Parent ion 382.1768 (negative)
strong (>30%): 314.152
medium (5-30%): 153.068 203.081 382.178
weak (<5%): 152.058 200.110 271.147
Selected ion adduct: [M-H]-. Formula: C21H25N3O4. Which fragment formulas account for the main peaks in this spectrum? 314.152 C17H20N3O3-, 271.147 C16H19N2O2-, 153.068 C7H9N2O2-. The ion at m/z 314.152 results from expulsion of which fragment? C4H4O. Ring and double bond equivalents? 11. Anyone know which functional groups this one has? amide; benzene ring; piperidine; furan. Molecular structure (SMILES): CCNC(=O)c1cccc(CNC(=O)C2CCCCN2C(=O)c2ccco2)c1. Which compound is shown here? N-{[3-(ethylcarbamoyl)phenyl]methyl}-1-(furan-2-carbonyl)piperidine-2-carboxamide. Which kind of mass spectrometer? Bruker timsTOF Pro 2. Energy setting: 20/40/60 eV combined. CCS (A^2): 191.4.
